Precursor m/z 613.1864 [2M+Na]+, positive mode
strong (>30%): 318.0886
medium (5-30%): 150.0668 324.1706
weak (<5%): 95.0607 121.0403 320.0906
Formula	C13H17N3O3S
Smiles	n1[nH]ccc1C(C)NS(=O)(=O)c1ccc(OC)cc1C
Instrument	Bruker timsTOF Pro 2
Collision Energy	20/40/60 eV combined
Ccs	243.9
